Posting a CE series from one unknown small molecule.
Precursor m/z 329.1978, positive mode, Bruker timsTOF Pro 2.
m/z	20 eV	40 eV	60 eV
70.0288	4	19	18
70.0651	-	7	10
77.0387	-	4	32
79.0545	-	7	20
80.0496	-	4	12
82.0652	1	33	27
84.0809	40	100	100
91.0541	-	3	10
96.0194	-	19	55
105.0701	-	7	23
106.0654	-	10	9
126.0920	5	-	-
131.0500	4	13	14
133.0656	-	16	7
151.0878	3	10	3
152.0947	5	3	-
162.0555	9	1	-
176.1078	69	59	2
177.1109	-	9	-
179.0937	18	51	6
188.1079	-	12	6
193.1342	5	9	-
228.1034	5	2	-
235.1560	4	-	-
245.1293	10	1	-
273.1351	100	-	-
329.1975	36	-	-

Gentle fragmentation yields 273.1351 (C14H17N4O2+) as the main ion, while stronger fragmentation makes 84.0809 (C5H10N+) the main ion.
Ionized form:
[M+H]+
Determine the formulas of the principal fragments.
273.1351 C14H17N4O2+; 188.1079 C12H14NO+; 179.0937 C8H11N4O+; 176.1078 C11H14NO+; 133.0656 C9H9O+; 131.0500 C9H7O+; 106.0654 C7H8N+; 105.0701 C8H9+
Molecular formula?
C18H24N4O2
Candidate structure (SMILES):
C1CC(COc2ccccc2)N(C(=O)c2cn(C(C)(C)C)nn2)C1
